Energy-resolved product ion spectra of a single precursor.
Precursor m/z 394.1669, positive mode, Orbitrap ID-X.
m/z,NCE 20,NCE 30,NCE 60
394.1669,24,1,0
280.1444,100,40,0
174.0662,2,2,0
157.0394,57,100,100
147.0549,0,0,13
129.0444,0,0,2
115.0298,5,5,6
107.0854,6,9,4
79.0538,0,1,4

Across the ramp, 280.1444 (C17H18N3O+) is the base peak at the low end and 157.0394 (C9H5N2O+) at the high end.
Adduct	[M+H]+
Fragments	280.1444 C17H18N3O+, 157.0394 C9H5N2O+, 147.0549 C8H7N2O+
Formula	C21H20FN5O2
Smiles	c1nc(OCC23CCCC2CN(C(=O)c2ccc4nccnc4c2)C3)ncc1F
